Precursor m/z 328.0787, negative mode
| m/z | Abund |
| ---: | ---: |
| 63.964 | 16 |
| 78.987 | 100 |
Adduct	[M-H]-
Neutral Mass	329.0852
Candidate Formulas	C9H15F3N5O3P (-1.5 ppm), C15H20ClNO3S (+2.2 ppm), C21H12FNO2 (+2.3 ppm), C13H22ClF2NS2 (+2.9 ppm), C11H13F2N7OS (-3.2 ppm); 68 CHNOPSFCl formulas within 10 ppm
Formula	C15H20ClNO3S
Precursor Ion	C15H19ClNO3S-
Fragments	78.987 CH3O2S-, 63.964 O2S-
Rdbe	6
Groups	amide; sulfone; benzene ring; aryl chloride
Smiles	Cc1cc(C(=O)NC2CCCCC2S(C)(=O)=O)ccc1Cl
Instrument	Bruker timsTOF Pro 2
Collision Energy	40 eV
Ccs	178.4
